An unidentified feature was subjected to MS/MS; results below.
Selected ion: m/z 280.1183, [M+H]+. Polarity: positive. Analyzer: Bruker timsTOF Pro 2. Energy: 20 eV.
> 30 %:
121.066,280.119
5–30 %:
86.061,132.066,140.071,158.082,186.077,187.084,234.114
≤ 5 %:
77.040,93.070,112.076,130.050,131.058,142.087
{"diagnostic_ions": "77.040 = phenyl", "formula": "C14H17NO5", "smiles": "c1ccccc1OC(C)C(=O)N1CCOC(C(=O)O)C1"}
